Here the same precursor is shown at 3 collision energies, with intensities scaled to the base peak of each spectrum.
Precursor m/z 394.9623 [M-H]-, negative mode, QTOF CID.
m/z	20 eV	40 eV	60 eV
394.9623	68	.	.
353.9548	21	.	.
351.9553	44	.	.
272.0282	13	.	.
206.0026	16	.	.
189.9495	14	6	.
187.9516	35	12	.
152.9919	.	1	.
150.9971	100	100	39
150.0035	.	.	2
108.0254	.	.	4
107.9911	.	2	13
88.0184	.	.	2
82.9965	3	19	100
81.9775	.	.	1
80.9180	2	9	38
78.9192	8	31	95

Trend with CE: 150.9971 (C6H3N2OS-) dominant early, 82.9965 (C4H3S-) dominant late.
fragments	206.0026 C8H4N3O2S-, 187.9516 C6H4BrFN-, 150.9971 C6H3N2OS-, 82.9965 C4H3S-, 78.9192 Br-
formula	C14H10BrFN4O2S
smiles	O=C(NCc1noc(-c2cccs2)n1)Nc1ccc(F)cc1Br
